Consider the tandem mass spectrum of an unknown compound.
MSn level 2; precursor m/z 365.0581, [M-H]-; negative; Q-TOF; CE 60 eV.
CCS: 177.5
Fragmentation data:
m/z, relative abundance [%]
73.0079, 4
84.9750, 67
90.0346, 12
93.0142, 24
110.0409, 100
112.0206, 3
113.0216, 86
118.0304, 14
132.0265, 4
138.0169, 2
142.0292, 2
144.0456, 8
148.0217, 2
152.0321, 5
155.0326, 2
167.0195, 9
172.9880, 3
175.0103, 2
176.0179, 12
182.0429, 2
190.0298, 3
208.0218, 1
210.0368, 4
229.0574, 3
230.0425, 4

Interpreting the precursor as [M-H]- gives M = 365.0581 + 1.0073, i.e. 366.0654 Da.
My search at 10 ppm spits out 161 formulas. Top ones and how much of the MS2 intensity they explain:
C17H13F3N2O2S +1.1 ppm, 100%
C12H11FN8O3S -1.4 ppm, 100%
C15H10N8O2S +1.7 ppm, 100%
Fragment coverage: C17H13F3N2O2S equals C15H10N8O2S. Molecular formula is C17H13F3N2O2S (+1.1 ppm, RDBE 11).
MS2 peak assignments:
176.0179 C9H6NOS-, loss of C8H6F3NO
110.0409 C6H5FN-, loss of C11H7F2NO2S
93.0142 C6H2F-, loss of C11H10F2N2O2S
90.0346 C6H4N-, loss of C11H8F3NO2S
84.9750 C3HOS-, loss of C14H11F3N2O
Possible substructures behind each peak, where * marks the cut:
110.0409 *Nc1ccccc1F
93.0142 *c1ccccc1F
90.0346 *Nc1ccccc1*
All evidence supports C17H13F3N2O2S with the connectivity O=C(Nc1ccccc1F)C1CSCN1C(=O)c1ccc(F)c(F)c1.
